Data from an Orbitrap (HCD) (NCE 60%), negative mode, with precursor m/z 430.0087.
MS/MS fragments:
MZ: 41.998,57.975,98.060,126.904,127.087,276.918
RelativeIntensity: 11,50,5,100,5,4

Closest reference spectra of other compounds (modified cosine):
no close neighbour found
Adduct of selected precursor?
[M-H]-
Neutral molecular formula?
C15H18IN3O2S
Formula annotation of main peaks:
126.904 I-, 57.975 CNS-, 41.998 CNO-
Fingerprint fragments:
126.904 = iodide; 41.998 = cyanate
Propose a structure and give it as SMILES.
N1(C(=S)NC(=O)c2ccc(C)c(I)c2)CCNC(=O)C1CC
